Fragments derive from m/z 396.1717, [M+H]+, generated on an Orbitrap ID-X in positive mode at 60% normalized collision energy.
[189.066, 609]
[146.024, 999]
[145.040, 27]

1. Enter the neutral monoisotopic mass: 395.1645
2. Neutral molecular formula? C22H22FN3O3
3. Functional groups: ketone, tertiary amine, benzene ring, piperidine, pyrimidine, aryl fluoride
4. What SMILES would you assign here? O=C(c1ccc(F)cc1)C1CCN(CCn2c(=O)[nH]c3ccccc3c2=O)CC1
5. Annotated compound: Ketanserin
